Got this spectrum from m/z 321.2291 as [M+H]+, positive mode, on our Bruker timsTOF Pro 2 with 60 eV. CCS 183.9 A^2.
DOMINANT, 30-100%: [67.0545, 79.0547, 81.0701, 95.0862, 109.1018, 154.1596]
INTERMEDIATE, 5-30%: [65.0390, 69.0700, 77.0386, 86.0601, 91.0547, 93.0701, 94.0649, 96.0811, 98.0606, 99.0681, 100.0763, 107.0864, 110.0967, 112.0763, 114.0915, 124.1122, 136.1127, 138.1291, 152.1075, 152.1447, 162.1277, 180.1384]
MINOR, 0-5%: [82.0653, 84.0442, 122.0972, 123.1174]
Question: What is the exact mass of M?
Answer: 320.2212
Question: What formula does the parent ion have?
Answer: C17H29N4O2+
Question: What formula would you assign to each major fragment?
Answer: 154.1596 C10H20N+, 109.1018 C8H13+, 95.0862 C7H11+, 81.0701 C6H9+, 67.0545 C5H7+
Question: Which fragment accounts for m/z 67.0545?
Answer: C5H7+
Question: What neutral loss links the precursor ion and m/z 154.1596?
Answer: C7H9N3O2
Question: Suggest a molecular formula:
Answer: C17H28N4O2
Question: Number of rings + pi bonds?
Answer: 6
Question: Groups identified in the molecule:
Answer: urea, piperidine
Question: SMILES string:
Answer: Cc1noc(CCCNC(=O)N2CCC3(CCCCC3)CC2)n1
